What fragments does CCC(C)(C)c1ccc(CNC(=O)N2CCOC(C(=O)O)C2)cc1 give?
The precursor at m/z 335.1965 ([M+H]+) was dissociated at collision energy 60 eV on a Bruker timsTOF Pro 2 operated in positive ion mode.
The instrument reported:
79.0552 4 C6H7+
86.0609 32 C4H8NO+
91.0547 21 C7H7+
103.0542 6
104.0624 11
105.0705 60
115.0550 8 C9H7+
117.0701 100 C9H9+
119.0859 13 C9H11+
131.0860 20 C10H11+
132.0936 61 C10H12+
161.1324 3 C12H17+
Ion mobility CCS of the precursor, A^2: 254.8
